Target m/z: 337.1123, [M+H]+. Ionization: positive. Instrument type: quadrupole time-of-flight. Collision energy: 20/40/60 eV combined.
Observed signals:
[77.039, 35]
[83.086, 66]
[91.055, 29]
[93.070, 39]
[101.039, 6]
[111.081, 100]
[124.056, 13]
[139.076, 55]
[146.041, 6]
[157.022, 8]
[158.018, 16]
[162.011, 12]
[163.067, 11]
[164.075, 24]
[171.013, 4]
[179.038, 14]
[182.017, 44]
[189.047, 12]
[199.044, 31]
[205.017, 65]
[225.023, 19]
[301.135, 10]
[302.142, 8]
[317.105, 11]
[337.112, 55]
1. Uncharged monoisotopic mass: 336.1041
2. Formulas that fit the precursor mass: C10H12N10O4 (+2.2 ppm), C14H21FO6S (+2.2 ppm), C17H18ClFN2O2 (+2.8 ppm), C15H14F6N2 (-3.3 ppm); 83 CHNOPSFCl formulas within 10 ppm
3. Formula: C17H18ClFN2O2
4. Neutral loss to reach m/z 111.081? C10H8ClFN2O
5. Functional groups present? benzene ring; aryl fluoride; aryl chloride
6. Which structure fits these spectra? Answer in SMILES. Fc1cccc(Cl)c1CCc1noc(C23CCCC2OCC3)n1
7. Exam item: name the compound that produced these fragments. rac-5-[(3aR,6aS)-hexahydro-2H-cyclopenta[b]furan-3a-yl]-3-[2-(2-chloro-6-fluorophenyl)ethyl]-1,2,4-oxadiazole
